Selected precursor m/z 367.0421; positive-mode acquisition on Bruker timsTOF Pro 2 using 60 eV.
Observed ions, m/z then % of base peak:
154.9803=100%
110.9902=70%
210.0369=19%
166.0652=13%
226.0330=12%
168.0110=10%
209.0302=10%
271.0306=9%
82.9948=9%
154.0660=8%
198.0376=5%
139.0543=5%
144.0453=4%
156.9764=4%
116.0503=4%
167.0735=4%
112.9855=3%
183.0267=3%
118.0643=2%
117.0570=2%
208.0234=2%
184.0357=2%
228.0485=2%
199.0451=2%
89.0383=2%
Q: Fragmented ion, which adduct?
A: [M+H]+
Q: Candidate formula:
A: C15H14N2O5S2
Q: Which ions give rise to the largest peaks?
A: 271.0306 C14H9NO3S+; 226.0330 C13H8NOS+; 210.0369 C13H8NS+; 198.0376 C12H8NS+; 168.0110 C7H6NO2S+; 154.9803 C6H3O3S+; 110.9902 C5H3OS+; 82.9948 C4H3S+
Q: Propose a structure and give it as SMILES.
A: CNS(=O)(=O)c1ccc2c(c1)N(C(=O)c1ccc(C(=O)O)s1)CC2
Q: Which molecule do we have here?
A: 5-[6-(methylsulfamoyl)-2,3-dihydro-1H-indole-1-carbonyl]thiophene-2-carboxylic acid
